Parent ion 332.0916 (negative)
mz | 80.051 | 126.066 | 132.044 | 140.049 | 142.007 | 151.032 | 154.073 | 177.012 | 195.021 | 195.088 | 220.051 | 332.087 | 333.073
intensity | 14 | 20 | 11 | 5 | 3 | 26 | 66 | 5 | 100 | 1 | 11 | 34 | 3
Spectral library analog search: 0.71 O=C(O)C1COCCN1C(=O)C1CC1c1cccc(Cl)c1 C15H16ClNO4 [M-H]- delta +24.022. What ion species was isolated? [M-H]-. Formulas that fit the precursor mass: C15H16ClN5O2 (-1.1 ppm), C11H22F2NO4PS (+4.1 ppm), C13H21ClN3O3P (-6.1 ppm), C15H21ClFNO2S (+7.0 ppm), C10H16FN7O3S (-9.2 ppm); 70 CHNOPSFCl formulas within 10 ppm. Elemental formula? C15H16ClN5O2. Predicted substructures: amide; benzene ring; morpholine; aryl chloride. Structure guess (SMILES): C1COCC(c2nnn[nH]2)N1C(=O)C1CC1c1ccccc1Cl. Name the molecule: rac-4-[(1R,2R)-2-(2-chlorophenyl)cyclopropanecarbonyl]-3-(1H-1,2,3,4-tetrazol-5-yl)morpholine. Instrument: Bruker timsTOF Pro 2. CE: 40 eV. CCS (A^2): 188.4.
